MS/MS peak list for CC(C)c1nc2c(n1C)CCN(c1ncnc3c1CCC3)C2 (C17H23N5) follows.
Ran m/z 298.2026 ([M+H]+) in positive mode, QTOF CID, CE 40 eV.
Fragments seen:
w, up to 5%: 80.0506	92.0502 [C6H6N+]	94.0655	119.0612 [C7H7N2+]	121.0776 [C7H9N2+]	131.0609 [C8H7N2+]	136.1002 [C8H12N2+]	298.2035 [C17H24N5+] | m, 5 to 30%: 107.0610 [C6H7N2+]	163.1233 [C10H15N2+] | s, over 30%: 148.0876 [C8H10N3+]	151.1235 [C9H15N2+]
